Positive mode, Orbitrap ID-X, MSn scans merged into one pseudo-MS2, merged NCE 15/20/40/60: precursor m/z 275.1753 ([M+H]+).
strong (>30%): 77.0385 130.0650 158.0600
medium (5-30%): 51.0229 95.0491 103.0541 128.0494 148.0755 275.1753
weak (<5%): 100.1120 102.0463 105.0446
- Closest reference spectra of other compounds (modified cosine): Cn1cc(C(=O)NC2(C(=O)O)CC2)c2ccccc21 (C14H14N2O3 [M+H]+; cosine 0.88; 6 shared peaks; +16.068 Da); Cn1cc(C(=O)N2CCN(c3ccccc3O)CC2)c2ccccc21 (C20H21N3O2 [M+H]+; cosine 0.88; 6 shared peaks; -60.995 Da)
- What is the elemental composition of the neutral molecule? C16H22N2O2
- Fragment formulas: 158.0600 C10H8NO+, 130.0650 C9H8N+, 95.0491 C6H7O+, 77.0385 C6H5+, 51.0229 C4H3+
- From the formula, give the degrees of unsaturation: 7
- Inferred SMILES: n1(C)ccc2ccc(C(=O)NC(CO)C(C)CC)cc21
